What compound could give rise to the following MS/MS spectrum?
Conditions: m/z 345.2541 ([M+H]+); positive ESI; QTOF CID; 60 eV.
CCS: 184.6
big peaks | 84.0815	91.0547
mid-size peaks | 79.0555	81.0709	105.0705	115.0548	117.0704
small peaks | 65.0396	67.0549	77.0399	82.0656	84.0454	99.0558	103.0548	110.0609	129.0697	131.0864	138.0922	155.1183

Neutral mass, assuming [M+H]+: 345.2541 - 1.0073 = 344.2468 Da.
14 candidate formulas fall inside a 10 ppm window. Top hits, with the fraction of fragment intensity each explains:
C14H32N8S -0.7 ppm, 67%
C21H32N2O2 +1.3 ppm, 88%
C14H29FN8O +5.8 ppm, 75%
C19H31F3N2 +8.4 ppm, 67%
C17H28N8 +9.1 ppm, 85%
Assigning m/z 138.0922 as C8H12NO+ works for C21H32N2O2; the same peak has no subformula in C17H28N8.
Most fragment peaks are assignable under C21H32N2O2, so it is kept (+1.3 ppm, RDBE 7).
What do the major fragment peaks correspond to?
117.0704 C9H9+, loss of C12H24N2O2
115.0548 C9H7+, loss of C12H26N2O2
105.0705 C8H9+, loss of C13H24N2O2
91.0547 C7H7+, loss of C14H26N2O2
84.0815 C5H10N+, loss of C16H23NO2; tetrahydropyridinium (piperidine type)
81.0709 C6H9+, loss of C15H24N2O2
79.0555 C6H7+, loss of C15H26N2O2
The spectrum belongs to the C21H32N2O2 compound COCCC(=O)N1CCC(NC2CCC(C)(c3ccccc3)C2)CC1.
